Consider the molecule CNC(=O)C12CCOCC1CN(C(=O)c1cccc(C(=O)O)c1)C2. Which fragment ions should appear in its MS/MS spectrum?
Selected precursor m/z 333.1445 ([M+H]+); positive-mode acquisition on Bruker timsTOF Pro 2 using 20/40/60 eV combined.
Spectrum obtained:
Mass	93.034	121.029	126.092	133.029	149.025	162.056	167.118	274.108	315.134	333.145
rel_int	0.03	0.31	0.13	0.02	1.00	0.02	0.47	0.13	0.18	0.43
ann	C6H5O+	C7H5O2+	C7H12NO+	C8H5O2+	C8H5O3+	C9H8NO2+	C9H15N2O+	C15H16NO4+	C17H19N2O4+	C17H21N2O5+
